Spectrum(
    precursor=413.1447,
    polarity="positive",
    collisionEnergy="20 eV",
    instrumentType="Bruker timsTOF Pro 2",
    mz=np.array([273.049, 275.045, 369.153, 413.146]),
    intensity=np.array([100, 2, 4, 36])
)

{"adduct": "[M+H-NH3]+", "candidate_formulas": "C21H24FN5O2S (+1.2 ppm), C13H25F6N5O2S (+1.5 ppm), C19H29FN3O3PS (-2.7 ppm), C28H25ClFN (-4.6 ppm); 156 CHNOPSFCl formulas within 10 ppm", "formula": "C21H24FN5O2S", "fragments": "369.153 C20H22FN4S+; 273.049 C14H10FN2OS+", "smiles": "Cc1nn(Cc2ccc(F)cc2)c2sc(C(=O)N3CCCCC3CNC(N)=O)cc12", "name": "[(1-{1-[(4-fluorophenyl)methyl]-3-methyl-1H-thieno[2,3-c]pyrazole-5-carbonyl}piperidin-2-yl)methyl]urea"}
